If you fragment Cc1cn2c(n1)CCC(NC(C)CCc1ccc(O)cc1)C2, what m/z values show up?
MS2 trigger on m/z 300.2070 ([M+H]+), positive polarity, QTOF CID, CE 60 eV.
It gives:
77.0387 19
79.0546 5
95.0603 9
96.0676 5
97.0766 12
107.0495 100
109.0764 39
120.0683 12
123.0919 4
133.0766 9
135.0919 14
